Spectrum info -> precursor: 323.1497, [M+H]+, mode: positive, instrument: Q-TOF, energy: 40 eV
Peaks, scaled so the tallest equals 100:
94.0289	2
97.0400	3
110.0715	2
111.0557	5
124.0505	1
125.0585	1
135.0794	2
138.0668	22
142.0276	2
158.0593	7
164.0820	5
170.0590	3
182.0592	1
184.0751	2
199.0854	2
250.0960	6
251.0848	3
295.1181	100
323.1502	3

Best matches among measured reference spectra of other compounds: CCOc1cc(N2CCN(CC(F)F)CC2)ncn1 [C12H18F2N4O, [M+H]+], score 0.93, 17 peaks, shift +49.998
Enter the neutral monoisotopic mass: 322.1417
Formula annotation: C13H18F4N4O
Annotate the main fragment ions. 295.1181 C11H15F4N4O+, 158.0593 C5H8F4N+, 138.0668 C6H8N3O+
From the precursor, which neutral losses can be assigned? C2H4 (ethylene) to 295.1181
SMILES: CCOc1cc(N2CCN(CC(F)(F)C(F)F)CC2)ncn1
What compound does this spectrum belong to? 4-ethoxy-6-[4-(2,2,3,3-tetrafluoropropyl)piperazin-1-yl]pyrimidine
